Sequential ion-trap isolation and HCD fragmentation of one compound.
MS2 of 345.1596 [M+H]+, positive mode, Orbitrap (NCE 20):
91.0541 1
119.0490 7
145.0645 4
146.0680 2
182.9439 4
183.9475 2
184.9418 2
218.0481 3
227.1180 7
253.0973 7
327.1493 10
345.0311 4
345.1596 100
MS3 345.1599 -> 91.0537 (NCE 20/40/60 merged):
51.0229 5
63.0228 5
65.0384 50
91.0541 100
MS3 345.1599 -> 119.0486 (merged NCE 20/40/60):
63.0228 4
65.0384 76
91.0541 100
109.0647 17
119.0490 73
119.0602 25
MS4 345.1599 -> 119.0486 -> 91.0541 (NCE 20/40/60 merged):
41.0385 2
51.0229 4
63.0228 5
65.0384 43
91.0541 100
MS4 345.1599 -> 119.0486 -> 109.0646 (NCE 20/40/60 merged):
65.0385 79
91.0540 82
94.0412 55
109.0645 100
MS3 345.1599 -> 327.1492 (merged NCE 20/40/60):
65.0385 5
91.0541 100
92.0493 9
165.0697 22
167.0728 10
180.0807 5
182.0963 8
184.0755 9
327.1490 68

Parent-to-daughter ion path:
C22H21N2O2+ -(C15H14N2O2)-> C7H7+
C22H21N2O2+ -(C14H14N2O)-> C8H7O+ -(CO)-> C7H7+
C22H21N2O2+ -(H2O)-> C22H19N2O+
What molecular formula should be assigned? C22H20N2O2. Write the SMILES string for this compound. Cc1ccc(NC(=O)c2cccc(NC(=O)Cc3ccccc3)c2)cc1.
